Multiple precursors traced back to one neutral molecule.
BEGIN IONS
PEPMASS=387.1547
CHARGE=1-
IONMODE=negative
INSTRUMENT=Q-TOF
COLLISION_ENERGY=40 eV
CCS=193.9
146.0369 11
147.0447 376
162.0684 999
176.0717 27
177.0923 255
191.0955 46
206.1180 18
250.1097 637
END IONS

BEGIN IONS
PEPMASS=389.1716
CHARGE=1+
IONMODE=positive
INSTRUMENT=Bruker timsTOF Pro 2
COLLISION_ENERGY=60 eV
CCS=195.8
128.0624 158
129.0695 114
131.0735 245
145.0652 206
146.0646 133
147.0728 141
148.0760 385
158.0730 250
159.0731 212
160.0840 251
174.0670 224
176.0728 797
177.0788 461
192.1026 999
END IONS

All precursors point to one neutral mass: 388.1620 from 387.1547 as [M-H]-, 388.1643 from 389.1716 as [M+H]+.
Question: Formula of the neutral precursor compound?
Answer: C20H24N2O6
Question: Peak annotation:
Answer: from the [M-H]- precursor, 250.1097 C13H16NO4-; 191.0955 C11H13NO2-; 177.0923 C11H13O2-; 162.0684 C10H10O2-; 147.0447 C9H7O2-
Question: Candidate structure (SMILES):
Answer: COc1cc2c(cc1OC)C(CC(=O)O)N(C(=O)Cc1c(C)noc1C)CC2
